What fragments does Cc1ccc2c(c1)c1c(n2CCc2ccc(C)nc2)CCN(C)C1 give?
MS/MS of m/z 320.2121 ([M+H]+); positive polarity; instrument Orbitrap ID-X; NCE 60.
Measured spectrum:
- above 30% of base peak: 120.081 [C8H10N+]
- 5-30%: 44.049 [C2H6N+] / 158.096 [C11H12N+] / 261.138 [C18H17N2+] / 262.146 [C18H18N2+]
- below 5%: 91.054 [C7H7+] / 92.049 [C6H6N+] / 93.070 / 95.049 / 171.104 [C12H13N+] / 247.123 [C17H15N2+]
